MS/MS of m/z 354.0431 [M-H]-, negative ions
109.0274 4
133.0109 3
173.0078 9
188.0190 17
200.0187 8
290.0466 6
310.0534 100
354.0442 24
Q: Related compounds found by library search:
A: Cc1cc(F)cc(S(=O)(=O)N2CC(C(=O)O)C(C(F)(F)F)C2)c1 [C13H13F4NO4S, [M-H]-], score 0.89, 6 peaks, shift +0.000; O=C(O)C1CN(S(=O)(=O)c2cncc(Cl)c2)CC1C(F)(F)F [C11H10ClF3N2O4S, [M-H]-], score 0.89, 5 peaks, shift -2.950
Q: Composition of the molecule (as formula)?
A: C13H13F4NO4S
Q: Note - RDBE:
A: 6
Q: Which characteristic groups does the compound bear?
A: carboxylic acid, sulfonamide, benzene ring, pyrrolidine, trifluoromethyl, aryl fluoride
Q: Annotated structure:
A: Cc1cccc(S(=O)(=O)N2CC(C(=O)O)C(C(F)(F)F)C2)c1F
Q: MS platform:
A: Bruker timsTOF Pro 2
Q: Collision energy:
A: 20 eV
Q: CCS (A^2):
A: 164.4
